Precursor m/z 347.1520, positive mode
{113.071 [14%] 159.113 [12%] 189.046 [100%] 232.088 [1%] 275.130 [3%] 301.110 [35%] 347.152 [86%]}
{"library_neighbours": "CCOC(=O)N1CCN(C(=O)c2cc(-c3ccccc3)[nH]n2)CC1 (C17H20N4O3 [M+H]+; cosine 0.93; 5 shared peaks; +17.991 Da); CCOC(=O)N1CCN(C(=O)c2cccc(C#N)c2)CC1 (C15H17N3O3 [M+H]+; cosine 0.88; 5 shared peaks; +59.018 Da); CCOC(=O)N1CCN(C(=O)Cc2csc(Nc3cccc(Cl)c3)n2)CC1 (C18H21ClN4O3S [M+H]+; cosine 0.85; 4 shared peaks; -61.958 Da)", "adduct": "[M+H]+", "neutral_mass": "346.1441", "formula": "C17H19FN4O3", "fragments": "301.110 C15H14FN4O2+; 189.046 C10H6FN2O+; 113.071 C5H9N2O+", "neutral_losses": "C2H6O (ethanol) to 301.110", "smiles": "CCOC(=O)N1CCN(C(=O)c2cc(-c3ccc(F)cc3)[nH]n2)CC1", "instrument": "Bruker timsTOF Pro 2", "collision_energy": "20 eV", "ccs": "187.6"}
